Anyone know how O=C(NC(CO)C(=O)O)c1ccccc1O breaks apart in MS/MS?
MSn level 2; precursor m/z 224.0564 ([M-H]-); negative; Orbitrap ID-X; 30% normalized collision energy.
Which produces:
93.0342	22
104.0350	2
135.0449	2
136.0401	4
137.0241	13
150.0557	52
162.0556	100
176.0348	3
180.0662	8
194.0452	15
224.0555	2
